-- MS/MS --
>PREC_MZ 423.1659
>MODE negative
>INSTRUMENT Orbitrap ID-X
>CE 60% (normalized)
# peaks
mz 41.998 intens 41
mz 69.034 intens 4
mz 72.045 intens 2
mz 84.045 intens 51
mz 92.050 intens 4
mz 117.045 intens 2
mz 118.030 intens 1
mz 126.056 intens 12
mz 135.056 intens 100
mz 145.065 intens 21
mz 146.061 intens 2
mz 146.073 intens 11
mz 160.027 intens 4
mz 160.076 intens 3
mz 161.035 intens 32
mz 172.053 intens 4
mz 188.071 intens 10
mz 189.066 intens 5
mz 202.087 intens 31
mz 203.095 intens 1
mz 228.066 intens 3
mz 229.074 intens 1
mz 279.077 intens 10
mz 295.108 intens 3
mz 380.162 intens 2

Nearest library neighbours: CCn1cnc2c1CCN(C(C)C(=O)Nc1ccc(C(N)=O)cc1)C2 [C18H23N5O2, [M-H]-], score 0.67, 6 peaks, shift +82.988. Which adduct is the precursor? [M-H]-. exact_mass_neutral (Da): 424.1747. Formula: C22H24N4O5. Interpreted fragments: 202.087 C12H12NO2-, 161.035 C8H5N2O2-, 135.056 C7H7N2O-, 84.045 C4H6NO-, 41.998 CNO-. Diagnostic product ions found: 41.998 = cyanate. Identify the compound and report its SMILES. c1(OC)ccc(C2C(C(=O)Nc3cccc(C(=O)NC(N)=O)c3)CCC(=O)N2C)cc1.
